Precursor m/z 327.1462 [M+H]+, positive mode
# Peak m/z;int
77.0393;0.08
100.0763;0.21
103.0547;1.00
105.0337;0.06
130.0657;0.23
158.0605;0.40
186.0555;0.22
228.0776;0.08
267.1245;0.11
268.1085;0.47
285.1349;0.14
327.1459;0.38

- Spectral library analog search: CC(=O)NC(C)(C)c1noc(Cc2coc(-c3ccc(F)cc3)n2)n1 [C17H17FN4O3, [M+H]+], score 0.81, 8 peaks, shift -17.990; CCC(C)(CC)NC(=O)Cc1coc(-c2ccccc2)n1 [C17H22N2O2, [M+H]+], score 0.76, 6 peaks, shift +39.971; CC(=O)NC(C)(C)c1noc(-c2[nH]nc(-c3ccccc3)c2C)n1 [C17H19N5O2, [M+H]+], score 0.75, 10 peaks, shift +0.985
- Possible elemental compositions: C10H18N10OS (+1.1 ppm), C17H18N4O3 (+3.2 ppm), C12H24FN2O5P (-5.4 ppm), C13H22F3N2O2P (+5.6 ppm), C22H18N2O (-9.2 ppm); 44 CHNOPSFCl formulas within 10 ppm
- Chemical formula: C17H18N4O3
- Exercise: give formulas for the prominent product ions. 268.1085 C15H14N3O2+; 158.0605 C10H8NO+; 130.0657 C9H8N+
- Compound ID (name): N-(2-{5-[(2-phenyl-1,3-oxazol-4-yl)methyl]-1,2,4-oxadiazol-3-yl}propan-2-yl)acetamide
- Tentative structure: n1oc(Cc2coc(-c3ccccc3)n2)nc1C(C)(C)NC(C)=O
- MS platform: Bruker timsTOF Pro 2
- Collision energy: stepped 20/40/60 eV
- CCS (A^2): 172.8
